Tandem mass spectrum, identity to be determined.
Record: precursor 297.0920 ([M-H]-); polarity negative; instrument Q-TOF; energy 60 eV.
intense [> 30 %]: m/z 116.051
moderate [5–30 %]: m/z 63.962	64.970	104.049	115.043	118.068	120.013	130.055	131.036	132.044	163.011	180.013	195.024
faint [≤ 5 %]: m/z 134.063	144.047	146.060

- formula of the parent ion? C13H17N2O4S-
- Ion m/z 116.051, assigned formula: C8H6N-
- Going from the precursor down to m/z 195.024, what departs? C5H10O2
- What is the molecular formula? C13H18N2O4S
- Deduced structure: COC(=O)CNc1cccc(S(=O)(=O)NC2CC2)c1C
